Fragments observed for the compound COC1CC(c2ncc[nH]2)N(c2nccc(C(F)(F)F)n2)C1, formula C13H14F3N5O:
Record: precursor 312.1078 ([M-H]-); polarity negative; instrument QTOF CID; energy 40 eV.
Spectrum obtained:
Abundant, above 30% of base peak: 162.028 [C5H3F3N3-]. Less abundant, 5-30%: 92.026 [C4H2N3-], 105.046 [C6H5N2-], 160.032. Low abundance, below 5%: 117.045 [C7H5N2-], 180.037 [C8H4F2N3-], 200.044 [C8H5F3N3-], 278.064 [C12H7F3N5-].
Collision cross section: 169.3
